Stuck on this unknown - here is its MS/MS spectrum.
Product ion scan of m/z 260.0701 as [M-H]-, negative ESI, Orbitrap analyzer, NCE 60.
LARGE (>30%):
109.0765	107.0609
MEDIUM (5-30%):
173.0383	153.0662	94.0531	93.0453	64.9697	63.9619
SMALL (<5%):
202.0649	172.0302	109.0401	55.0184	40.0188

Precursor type [M-H]-; M(neutral) = 260.0701 + 1.0073 = 261.0774 Da.
There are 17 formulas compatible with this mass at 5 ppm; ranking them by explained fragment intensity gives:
C9H15N3O4S -3.6 ppm, 100%
C7H9F2N7O2 -4.6 ppm, 93%
C9H12FN3O5 +4.9 ppm, 80%
With C9H15N3O4S, the peak at m/z 63.9619 becomes O2S-; with C7H9F2N7O2 it stays unassigned.
Most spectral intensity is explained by C9H15N3O4S; it sits at -3.6 ppm with RDBE 4.
Top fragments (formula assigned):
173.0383 C6H9N2O2S-, loss of C3H5NO2
109.0765 C6H9N2-, loss of C3H5NO4S
107.0609 C6H7N2-, loss of C3H7NO4S
94.0531 C5H6N2-, loss of C4H8NO4S
63.9619 O2S-, loss of C9H14N3O2
Each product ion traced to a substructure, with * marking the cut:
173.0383 *S(=O)(=O)c1c(C)nn(C)c1C
109.0765 *c1c(C)nn(C)c1C
107.0609 *c1c(C)nn(C)c1C
Best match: Cc1nn(C)c(C)c1S(=O)(=O)N(C)CC(=O)O [C9H15N3O4S]
